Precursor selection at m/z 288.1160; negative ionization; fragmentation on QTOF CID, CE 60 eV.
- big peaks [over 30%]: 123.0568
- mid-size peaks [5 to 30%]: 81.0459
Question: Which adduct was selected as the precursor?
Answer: [M-H]-
Question: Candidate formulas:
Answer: C15H16FN3O2 (+2.1 ppm), C7H20FN5O4S (+4.4 ppm), C8H21F2N5S2 (+9.1 ppm); 25 CHNOPSFCl formulas within 10 ppm
Question: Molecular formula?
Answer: C15H16FN3O2
Question: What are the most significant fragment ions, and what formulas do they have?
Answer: 123.0568 C6H7N2O-, 81.0459 C4H5N2-
Question: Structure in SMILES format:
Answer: Cc1ncn(CCC(=O)Nc2cccc(F)c2)c(=O)c1C
